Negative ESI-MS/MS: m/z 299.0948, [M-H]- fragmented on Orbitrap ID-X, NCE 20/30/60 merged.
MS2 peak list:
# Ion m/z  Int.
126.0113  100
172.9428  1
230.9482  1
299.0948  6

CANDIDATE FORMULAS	C9H21ClN4O3S (-0.7 ppm), C7H15ClF2N8O (-1.5 ppm), C17H17ClN2O (-2.9 ppm), C10H13F5N4O (+3.7 ppm), C8H10F2N10O (+4.5 ppm); 23 CHNOPSFCl formulas within 5 ppm
FORMULA	C17H17ClN2O
SMILES	O=C(Nc1ccc(Cl)cc1)NC1CCCc2ccccc21
